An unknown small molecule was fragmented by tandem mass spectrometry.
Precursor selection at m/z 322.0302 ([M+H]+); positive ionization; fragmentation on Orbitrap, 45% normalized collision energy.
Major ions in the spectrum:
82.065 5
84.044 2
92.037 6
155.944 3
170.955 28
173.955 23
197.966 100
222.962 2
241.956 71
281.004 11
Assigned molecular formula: C12H12BrN5O
Any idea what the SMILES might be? CCC(CC#N)NC(=O)c1nnc2ccc(Br)cn12
